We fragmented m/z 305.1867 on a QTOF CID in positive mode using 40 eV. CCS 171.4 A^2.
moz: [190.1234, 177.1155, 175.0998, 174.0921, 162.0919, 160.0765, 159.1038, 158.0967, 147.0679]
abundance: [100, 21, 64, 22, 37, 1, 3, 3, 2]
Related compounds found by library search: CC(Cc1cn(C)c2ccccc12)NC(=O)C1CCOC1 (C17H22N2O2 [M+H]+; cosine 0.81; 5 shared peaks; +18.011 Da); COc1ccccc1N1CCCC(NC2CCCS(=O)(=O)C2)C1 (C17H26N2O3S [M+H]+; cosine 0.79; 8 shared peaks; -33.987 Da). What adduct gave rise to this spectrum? [M+H]+. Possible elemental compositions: C17H24N2O3 (+2.4 ppm), C12H25ClN6O (+5.2 ppm), C12H22F2N6O (-9.5 ppm); 15 CHNOPSFCl formulas within 10 ppm. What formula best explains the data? C17H24N2O3. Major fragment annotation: 190.1234 C12H16NO+; 175.0998 C11H13NO+; 162.0919 C10H12NO+. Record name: 2-(8-methoxy-5-methyl-1,2,3,4-tetrahydroquinolin-1-yl)-1-(morpholin-4-yl)ethan-1-one. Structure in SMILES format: C1CN(C(=O)CN2CCCc3c(C)ccc(OC)c32)CCO1.
